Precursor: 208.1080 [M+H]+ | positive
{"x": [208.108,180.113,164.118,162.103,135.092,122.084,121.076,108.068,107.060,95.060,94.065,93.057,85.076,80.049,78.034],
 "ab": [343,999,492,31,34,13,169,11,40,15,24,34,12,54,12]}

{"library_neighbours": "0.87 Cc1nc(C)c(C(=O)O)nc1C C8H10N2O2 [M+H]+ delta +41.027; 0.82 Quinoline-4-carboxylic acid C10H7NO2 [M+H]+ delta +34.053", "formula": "C10H13N3O2", "neutral_losses": "CO (carbon monoxide) to 180.113, CO2 (carbon dioxide) to 164.118, CH2O2 (formic acid (or H2O + CO)) to 162.103", "smiles": "N1(c2ccnc(C(=O)O)c2)CCNCC1", "name": "4-(piperazin-1-yl)pyridine-2-carboxylic acid", "instrument": "Orbitrap ID-X", "collision_energy": "NCE 30"}
